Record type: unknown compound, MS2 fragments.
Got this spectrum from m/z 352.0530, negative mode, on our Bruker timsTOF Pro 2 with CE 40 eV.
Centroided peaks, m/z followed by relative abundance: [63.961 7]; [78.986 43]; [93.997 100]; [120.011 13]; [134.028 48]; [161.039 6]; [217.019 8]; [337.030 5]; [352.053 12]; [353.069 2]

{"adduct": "[M-H]-", "formula": "C15H16ClN3O3S", "groups": "amide, sulfonamide, benzene ring, pyridine, pyrrolidine, aryl chloride", "smiles": "CS(=O)(=O)NC1CCN(C(=O)c2cc(Cl)cc3cccnc23)C1"}
